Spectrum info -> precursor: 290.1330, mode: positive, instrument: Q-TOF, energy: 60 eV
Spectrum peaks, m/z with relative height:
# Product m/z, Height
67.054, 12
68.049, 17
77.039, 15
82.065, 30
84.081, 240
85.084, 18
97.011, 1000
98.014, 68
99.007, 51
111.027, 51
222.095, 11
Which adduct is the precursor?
[M+H]+
What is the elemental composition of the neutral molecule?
C15H19N3OS
Molecular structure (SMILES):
O=C(CCc1ccsc1)N1CCCC1Cn1cccn1
What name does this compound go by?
1-{2-[(1H-pyrazol-1-yl)methyl]pyrrolidin-1-yl}-3-(thiophen-3-yl)propan-1-one
